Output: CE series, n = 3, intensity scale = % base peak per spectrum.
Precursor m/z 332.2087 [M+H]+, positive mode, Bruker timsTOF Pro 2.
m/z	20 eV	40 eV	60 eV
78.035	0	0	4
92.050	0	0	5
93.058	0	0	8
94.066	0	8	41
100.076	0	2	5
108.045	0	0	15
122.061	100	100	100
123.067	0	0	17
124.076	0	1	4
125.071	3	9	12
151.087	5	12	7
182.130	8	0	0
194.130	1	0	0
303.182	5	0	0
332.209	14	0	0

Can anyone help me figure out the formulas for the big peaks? 151.087 C8H11N2O+, 125.071 C6H9N2O+, 122.061 C7H8NO+, 108.045 C6H6NO+, 94.066 C6H8N+. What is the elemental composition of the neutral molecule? C17H25N5O2. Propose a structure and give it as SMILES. COc1ccc(CNCC2OCCN(C)C2c2ccnn2C)cn1. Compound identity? [(6-methoxypyridin-3-yl)methyl]({[(2S,3S)-4-methyl-3-(1-methyl-1H-pyrazol-5-yl)morpholin-2-yl]methyl})amine.
